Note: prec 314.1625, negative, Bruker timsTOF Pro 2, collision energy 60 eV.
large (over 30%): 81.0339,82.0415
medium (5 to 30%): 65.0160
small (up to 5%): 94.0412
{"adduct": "[M-H]-", "formula": "C16H21N5O2", "smiles": "CC(NC(=O)Nc1ccnn1CC1CCOC1)c1cccnc1", "name": "3-{1-[(oxolan-3-yl)methyl]-1H-pyrazol-5-yl}-1-[1-(pyridin-3-yl)ethyl]urea"}
